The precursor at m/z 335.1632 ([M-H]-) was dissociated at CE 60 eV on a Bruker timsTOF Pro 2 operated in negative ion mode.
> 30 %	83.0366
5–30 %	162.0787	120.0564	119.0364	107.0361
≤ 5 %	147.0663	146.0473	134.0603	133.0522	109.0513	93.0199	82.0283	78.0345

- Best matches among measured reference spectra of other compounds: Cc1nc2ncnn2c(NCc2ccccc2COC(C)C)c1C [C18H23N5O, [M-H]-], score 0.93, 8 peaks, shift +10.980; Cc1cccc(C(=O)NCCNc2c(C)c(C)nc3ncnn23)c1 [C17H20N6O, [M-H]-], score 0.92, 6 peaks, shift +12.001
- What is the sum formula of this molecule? C18H20N6O
- Connectivity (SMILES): c12ncnn1c(NC1CC(=O)N(Cc3ccccc3)C1)c(C)c(C)n2
